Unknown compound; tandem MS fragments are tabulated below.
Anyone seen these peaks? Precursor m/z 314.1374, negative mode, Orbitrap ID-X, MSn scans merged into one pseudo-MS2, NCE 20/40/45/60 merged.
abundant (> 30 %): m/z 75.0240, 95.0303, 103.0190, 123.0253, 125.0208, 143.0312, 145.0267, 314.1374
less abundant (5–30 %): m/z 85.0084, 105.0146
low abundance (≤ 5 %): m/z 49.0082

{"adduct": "[M-H]-", "neutral_mass": "315.1446", "precursor_ion": "C16H19F3NO2-", "fragments": "123.0253 C7H4FO-, 103.0190 C7H3O-, 75.0240 C6H3-", "formula": "C16H20F3NO2", "rdbe": "6", "groups": "amide, benzene ring, aryl fluoride", "smiles": "CC(C)(NC(=O)c1ccc(C(F)F)c(F)c1)C1CCOCC1"}
